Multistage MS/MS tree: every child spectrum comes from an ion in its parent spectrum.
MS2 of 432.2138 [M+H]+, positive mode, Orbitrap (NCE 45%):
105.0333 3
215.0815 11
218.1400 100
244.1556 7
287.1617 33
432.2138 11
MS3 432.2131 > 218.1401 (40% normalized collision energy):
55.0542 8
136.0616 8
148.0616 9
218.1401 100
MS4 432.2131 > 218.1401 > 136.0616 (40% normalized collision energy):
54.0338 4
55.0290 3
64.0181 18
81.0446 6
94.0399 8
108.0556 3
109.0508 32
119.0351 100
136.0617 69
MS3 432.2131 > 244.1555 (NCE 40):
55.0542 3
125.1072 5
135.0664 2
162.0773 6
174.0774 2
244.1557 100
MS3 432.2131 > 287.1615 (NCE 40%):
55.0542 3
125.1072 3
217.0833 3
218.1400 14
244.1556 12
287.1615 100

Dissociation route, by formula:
C23H26N7O2+ -(C12H10N2O2)-> C11H16N5+
C23H26N7O2+ -(C10H8N2O2)-> C13H18N5+
C23H26N7O2+ -(C9H7NO)-> C14H19N6O+
formula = C23H25N7O2
smiles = O=C(NCCn1ncc2c(N3CCCCCC3)ncnc21)c1cc(-c2ccccc2)on1
